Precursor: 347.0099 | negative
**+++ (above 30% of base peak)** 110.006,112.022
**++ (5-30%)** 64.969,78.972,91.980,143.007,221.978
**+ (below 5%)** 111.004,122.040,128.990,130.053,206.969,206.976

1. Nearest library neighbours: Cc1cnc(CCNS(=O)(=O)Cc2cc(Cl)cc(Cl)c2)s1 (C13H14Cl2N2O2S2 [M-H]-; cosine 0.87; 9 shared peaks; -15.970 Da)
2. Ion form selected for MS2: [M-H]-
3. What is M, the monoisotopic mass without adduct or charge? 348.0169
4. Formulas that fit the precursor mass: C13H14ClFN2O2S2 (+0.7 ppm), C12H14FN2O3PS2 (+1.2 ppm), C19H9FN2S2 (-5.6 ppm); 146 CHNOPSFCl formulas within 10 ppm
5. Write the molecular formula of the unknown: C13H14ClFN2O2S2
6. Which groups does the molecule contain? sulfonamide; benzene ring; thiazole; aryl fluoride; aryl chloride
7. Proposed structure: Cc1cnc(CCNS(=O)(=O)Cc2ccc(F)c(Cl)c2)s1
8. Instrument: Bruker timsTOF Pro 2
9. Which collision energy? 40 eV
10. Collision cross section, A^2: 194.0
